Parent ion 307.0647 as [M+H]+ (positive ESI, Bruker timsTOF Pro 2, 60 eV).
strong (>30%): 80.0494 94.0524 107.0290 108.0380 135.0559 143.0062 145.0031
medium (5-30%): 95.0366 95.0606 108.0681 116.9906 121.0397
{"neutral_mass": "306.0571", "precursor_ion": "C15H13ClFN2O2+", "formula": "C15H12ClFN2O2", "rdbe": "10", "groups": "lactam; aniline nitrogen; benzene ring; aryl fluoride; aryl chloride", "smiles": "c1cc(NCc2ccc(F)c(Cl)c2)cc2c1NC(=O)CO2"}
